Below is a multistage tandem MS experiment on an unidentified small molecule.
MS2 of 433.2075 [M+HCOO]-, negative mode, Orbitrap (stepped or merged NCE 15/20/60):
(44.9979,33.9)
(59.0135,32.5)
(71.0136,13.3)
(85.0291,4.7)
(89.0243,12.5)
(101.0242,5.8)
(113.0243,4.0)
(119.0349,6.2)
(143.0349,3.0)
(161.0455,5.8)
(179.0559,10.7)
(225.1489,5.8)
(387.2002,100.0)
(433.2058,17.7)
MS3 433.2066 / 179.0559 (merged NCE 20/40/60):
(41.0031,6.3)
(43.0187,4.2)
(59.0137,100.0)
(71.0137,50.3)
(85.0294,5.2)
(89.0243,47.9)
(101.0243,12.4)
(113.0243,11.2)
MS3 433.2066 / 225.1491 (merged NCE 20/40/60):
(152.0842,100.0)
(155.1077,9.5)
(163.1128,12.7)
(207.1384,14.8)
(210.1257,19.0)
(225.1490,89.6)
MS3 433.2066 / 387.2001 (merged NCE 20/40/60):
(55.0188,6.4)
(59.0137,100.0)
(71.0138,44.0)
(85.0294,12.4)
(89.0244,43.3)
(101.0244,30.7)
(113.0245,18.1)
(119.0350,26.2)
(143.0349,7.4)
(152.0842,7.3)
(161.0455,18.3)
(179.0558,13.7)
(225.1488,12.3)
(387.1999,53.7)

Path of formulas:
C20H33O10-, minus C14H22O4 gives C6H11O6-
C20H33O10-, minus C7H12O7 gives C13H21O3-
C20H33O10-, minus CH2O2 gives C19H31O8-
Formula	C19H32O8
Class	Fatty acyl glycosides
Np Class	Terpenoids / Apocarotenoids
Smiles	C1C(=O)C=C(C)C(O)(CCC(C)OC2OC(CO)C(O)C(O)C2O)C1(C)C
Name	icariside B5
